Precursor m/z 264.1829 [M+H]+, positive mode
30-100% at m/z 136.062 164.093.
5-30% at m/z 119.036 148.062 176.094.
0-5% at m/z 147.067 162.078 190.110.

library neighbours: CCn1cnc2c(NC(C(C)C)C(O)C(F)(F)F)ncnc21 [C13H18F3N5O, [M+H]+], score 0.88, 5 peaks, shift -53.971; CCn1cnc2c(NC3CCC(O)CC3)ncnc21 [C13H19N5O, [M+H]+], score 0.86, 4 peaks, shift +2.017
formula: C13H21N5O
fragments: 176.094 C8H10N5+, 164.093 C7H10N5+, 162.078 C7H8N5+, 148.062 C6H6N5+, 147.067 C7H7N4+, 136.062 C5H6N5+, 119.036 C5H3N4+
groups: alcohol, imidazole, pyrimidine
smiles: c1nc(NC(CO)C(C)(C)C)c2ncn(CC)c2n1
instrument: Bruker timsTOF Pro 2
collision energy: 40 eV
